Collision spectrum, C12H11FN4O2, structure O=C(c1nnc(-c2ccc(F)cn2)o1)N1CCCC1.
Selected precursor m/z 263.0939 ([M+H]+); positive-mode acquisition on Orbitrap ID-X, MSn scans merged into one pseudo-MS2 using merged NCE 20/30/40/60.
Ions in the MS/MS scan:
ABUNDANT [above 30% of base peak]: [55.054 [C4H7+] / 98.060 [C5H8NO+] / 263.094 [C12H12FN4O2+]]
LESS ABUNDANT [5-30%]: [56.013 [C2H2NO+]]
